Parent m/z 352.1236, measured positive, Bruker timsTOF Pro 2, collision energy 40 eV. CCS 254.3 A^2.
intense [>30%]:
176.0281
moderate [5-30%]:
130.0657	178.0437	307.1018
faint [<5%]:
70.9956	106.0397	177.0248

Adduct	[M+H]+
Neutral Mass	351.1154
Precursor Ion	C18H18N5OS+
Formula	C18H17N5OS
Rdbe	13
Groups	amide, tertiary amine, benzene ring, thiazole, pyrimidine
Smiles	NC(=O)C1Cc2ccccc2CN1Cc1csc(-c2ncccn2)n1
